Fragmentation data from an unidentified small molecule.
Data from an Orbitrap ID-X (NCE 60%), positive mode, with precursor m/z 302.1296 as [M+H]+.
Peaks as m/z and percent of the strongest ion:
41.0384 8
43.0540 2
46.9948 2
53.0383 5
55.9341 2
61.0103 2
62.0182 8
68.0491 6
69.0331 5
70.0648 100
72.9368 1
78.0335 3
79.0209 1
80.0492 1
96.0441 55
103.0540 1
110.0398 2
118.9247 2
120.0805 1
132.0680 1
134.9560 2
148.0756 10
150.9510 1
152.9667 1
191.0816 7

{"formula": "C16H16FN3O2", "smiles": "O=C(Nc1ccc(F)cc1)N1CCC(Oc2ccccn2)C1"}
